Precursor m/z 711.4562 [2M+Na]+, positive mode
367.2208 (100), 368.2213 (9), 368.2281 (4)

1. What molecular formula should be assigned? C18H28N6O
2. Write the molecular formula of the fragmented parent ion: C36H56N12NaO2+
3. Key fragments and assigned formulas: 367.2208 C18H28N6NaO+
4. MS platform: Bruker timsTOF Pro 2
5. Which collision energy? 60 eV
6. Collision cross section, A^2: 274.1
